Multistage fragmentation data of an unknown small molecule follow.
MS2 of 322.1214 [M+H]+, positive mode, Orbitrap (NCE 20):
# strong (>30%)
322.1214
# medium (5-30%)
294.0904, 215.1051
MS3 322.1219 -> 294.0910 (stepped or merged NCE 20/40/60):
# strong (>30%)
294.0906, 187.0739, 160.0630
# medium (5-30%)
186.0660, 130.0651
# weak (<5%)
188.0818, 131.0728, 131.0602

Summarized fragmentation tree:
C15H20N3O3S+ -(C2H4)-> C13H16N3O3S+
Question: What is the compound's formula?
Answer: C15H19N3O3S
Question: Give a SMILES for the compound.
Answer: CCCS(=O)(=O)Nc1cccc(-c2ccc(OCC)nn2)c1
Question: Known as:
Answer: N-[3-(6-ethoxypyridazin-3-yl)phenyl]propane-1-sulfonamide
